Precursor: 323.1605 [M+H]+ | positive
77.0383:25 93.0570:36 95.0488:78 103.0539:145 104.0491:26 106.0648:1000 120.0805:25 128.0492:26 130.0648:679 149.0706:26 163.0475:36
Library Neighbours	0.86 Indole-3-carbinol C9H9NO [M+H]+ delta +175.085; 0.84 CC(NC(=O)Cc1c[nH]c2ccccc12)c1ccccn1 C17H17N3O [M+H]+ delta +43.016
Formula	C17H18N6O
Precursor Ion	C17H19N6O+
Groups	urea, benzene ring, pyridine
Smiles	O=C(NCCc1ccncc1)NCc1cn(-c2ccccc2)nn1
Instrument	Orbitrap ID-X
Collision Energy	60% (normalized)
